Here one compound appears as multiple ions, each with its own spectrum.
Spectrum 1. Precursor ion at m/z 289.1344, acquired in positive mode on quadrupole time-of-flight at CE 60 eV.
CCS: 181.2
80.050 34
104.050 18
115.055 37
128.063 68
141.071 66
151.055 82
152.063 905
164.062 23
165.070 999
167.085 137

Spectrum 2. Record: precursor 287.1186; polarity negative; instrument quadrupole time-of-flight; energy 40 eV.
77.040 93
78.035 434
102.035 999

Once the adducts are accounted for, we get 288.1271 from 289.1344 as [M+H]+; 288.1259 from 287.1186 as [M-H]-.
What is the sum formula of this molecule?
C19H16N2O
Formula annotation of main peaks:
from the [M+H]+ precursor, 167.085 C13H11+; 165.070 C13H9+; 80.050 C5H6N+
Candidate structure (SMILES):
O=C(NC(c1ccccc1)c1ccccc1)c1ccncc1
Can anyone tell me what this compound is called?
N-(diphenylmethyl)pyridine-4-carboxamide
